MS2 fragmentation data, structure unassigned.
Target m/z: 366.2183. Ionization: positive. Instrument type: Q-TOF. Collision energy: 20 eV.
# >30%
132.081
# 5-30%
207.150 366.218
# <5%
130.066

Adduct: [M+H]+
Formula: C22H27N3O2
Smiles: Cc1ccc(NC(=O)C2Cc3ccccc3CN2)cc1NC(=O)C(C)(C)C
